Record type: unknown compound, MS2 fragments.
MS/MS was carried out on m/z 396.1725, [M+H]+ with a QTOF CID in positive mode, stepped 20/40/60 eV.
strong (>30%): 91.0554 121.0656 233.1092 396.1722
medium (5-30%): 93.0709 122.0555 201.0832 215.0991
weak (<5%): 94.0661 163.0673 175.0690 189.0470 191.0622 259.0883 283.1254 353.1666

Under [M+H]+, neutral M equals 396.1725 - 1.0073 = 395.1652 Da.
Of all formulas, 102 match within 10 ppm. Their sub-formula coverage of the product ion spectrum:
C15H22FN9OS 0.0 ppm, 100%
C19H23F2N3O4 -1.1 ppm, 98%
C22H22FN3O3 +1.8 ppm, 100%
C14H29N5O4S2 -2.2 ppm, 99%
C14H21N9O5 -3.4 ppm, 97%
Rather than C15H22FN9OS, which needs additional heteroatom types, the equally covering C22H22FN3O3 is selected (+1.8 ppm, RDBE 13).
With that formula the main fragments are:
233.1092 C13H14FN2O+, loss of C9H9NO2
215.0991 C13H12FN2+, loss of C9H11NO3
201.0832 C12H10FN2+, loss of C10H13NO3
These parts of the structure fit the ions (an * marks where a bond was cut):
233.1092 *C1CCOC1c1cnn(-c2ccccc2F)c1
Correct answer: c1(F)ccccc1-n1cc(C2OCCC2C(=O)NCc2ccccc2OC)cn1 with formula C22H22FN3O3
